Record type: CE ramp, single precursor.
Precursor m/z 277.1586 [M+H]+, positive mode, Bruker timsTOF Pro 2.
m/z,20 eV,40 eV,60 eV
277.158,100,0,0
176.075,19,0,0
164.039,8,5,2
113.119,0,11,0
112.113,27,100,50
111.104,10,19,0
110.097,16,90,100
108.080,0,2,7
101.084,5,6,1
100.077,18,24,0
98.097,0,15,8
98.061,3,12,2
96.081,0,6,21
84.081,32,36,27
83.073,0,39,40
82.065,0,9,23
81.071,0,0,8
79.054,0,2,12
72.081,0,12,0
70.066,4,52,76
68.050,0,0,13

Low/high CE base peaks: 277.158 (C12H25N2O3S+) / 110.097 (C7H12N+).
{"fragments": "176.075 C7H14NO2S+, 112.113 C7H14N+, 110.097 C7H12N+, 100.077 C5H10NO+, 98.097 C6H12N+, 98.061 C5H8NO+, 96.081 C6H10N+, 84.081 C5H10N+", "formula": "C12H24N2O3S", "smiles": "CC1CN(S(=O)(=O)N2CCCCCCC2)CCO1"}
